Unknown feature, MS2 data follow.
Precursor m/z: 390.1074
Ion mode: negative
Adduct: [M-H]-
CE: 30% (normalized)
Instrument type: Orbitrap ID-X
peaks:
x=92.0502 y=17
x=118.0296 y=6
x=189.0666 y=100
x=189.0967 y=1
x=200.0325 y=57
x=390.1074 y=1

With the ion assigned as [M-H]-, the free molecule has mass 390.1074 + 1.0073 = 391.1147.
Taking C19H16F3N3O3 from the 70 candidates at 5 ppm (+0.8 ppm error, RDBE 12).
The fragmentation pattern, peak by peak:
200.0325 C9H5F3NO-, loss of C10H10N2O2
189.0666 C10H9N2O2-, loss of C9H6F3NO
118.0296 C7H4NO-, loss of C12H11F3N2O2
92.0502 C6H6N-, loss of C13H9F3N2O3
Structure: CCNC(=O)c1ccc(NC(=O)c2cc3c(C(F)(F)F)cc(C)nc3o2)cc1 (C19H16F3N3O3).
